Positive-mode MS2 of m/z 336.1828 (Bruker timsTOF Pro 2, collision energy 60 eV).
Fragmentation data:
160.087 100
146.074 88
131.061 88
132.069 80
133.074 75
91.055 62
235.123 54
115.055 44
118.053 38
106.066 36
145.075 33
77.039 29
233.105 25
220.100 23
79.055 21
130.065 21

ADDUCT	[M+H]+
PRECURSOR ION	C19H22N5O+
FRAGMENTS	115.055 C9H7+, 91.055 C7H7+, 77.039 C6H5+
DIAGNOSTIC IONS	77.039 = phenyl
FORMULA	C19H21N5O
GROUPS	aniline nitrogen, benzene ring, morpholine
NAME	2-methyl-4-[1-(4-methylphenyl)-1H-1,2,3,4-tetrazol-5-yl]-2-phenylmorpholine
SMILES	Cc1ccc(-n2nnnc2N2CCOC(C)(c3ccccc3)C2)cc1
